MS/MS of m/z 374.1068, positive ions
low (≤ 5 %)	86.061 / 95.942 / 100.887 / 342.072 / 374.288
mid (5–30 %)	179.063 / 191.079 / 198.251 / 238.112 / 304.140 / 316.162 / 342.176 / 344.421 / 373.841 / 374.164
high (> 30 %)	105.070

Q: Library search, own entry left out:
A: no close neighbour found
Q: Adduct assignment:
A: [M+H]+
Q: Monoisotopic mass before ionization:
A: 373.0984
Q: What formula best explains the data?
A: C19H19NO5S
Q: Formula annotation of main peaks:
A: 105.070 C8H9+
Q: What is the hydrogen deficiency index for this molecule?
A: 11
Q: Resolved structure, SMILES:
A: O=C(O)c1cccc(CS(=O)(=O)N2CCC3(C2)OCc2ccccc23)c1
Q: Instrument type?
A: Bruker timsTOF Pro 2
Q: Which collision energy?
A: stepped 20/40/60 eV
Q: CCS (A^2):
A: 194.7
